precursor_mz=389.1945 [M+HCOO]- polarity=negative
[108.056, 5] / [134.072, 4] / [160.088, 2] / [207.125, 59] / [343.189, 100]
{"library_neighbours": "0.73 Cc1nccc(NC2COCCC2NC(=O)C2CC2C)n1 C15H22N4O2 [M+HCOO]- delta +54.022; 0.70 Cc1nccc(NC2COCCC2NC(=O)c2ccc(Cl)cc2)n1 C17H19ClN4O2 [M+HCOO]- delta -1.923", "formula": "C17H24N6O2", "neutral_losses": "CH2O2 (formic acid from the adduct) to 343.189", "smiles": "Cc1nccc(NC2COCCC2NC(=O)Cc2cn(C)nc2C)n1", "instrument": "Bruker timsTOF Pro 2", "collision_energy": "stepped 20/40/60 eV", "ccs": "191.8"}
